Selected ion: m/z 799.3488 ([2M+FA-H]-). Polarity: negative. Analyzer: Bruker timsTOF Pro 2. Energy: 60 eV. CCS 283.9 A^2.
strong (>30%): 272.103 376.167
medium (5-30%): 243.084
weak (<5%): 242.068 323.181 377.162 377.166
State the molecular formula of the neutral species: C22H23N3O3
Identified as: 5-oxo-N-(2-oxo-1,2,3,4-tetrahydroquinolin-6-yl)-1-(2-phenylethyl)pyrrolidine-3-carboxamide
Annotation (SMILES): O=C1CCc2cc(NC(=O)C3CC(=O)N(CCc4ccccc4)C3)ccc2N1
